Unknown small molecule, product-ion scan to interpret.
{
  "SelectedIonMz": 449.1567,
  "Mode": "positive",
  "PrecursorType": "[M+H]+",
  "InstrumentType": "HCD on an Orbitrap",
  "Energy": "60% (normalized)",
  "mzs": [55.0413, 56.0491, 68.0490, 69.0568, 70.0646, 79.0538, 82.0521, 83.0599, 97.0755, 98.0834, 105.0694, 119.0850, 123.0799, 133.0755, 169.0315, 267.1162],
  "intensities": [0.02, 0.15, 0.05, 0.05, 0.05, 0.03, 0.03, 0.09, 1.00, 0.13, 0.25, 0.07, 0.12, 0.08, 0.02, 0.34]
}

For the [M+H]+ case the neutral comes to 449.1567 - 1.0073 = 448.1494 Da.
formula_candidates=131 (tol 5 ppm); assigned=C20H22F2N6O2S; error=+0.3 ppm; rdbe=12
What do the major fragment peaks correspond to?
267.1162 C13H19N2O2S+, loss of C7H4F2N4
105.0694 C8H9+, loss of C12H14F2N6O2S
98.0834 C5H10N2+, loss of C15H13F2N4O2S
97.0755 C5H9N2+, loss of C15H14F2N4O2S
56.0491 C3H6N+, loss of C17H17F2N5O2S
Parts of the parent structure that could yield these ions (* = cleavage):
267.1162 *CN1CCN(S(=O)(=O)c2ccc(C)cc2C)CC1
105.0694 *c1ccc(C)cc1C
98.0834 *CN1CCN(*)CC1
97.0755 *CN1CCN(*)CC1
It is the C20H22F2N6O2S compound drawn as Cc1ccc(S(=O)(=O)N2CCN(Cc3nnnn3-c3ccc(F)c(F)c3)CC2)c(C)c1.
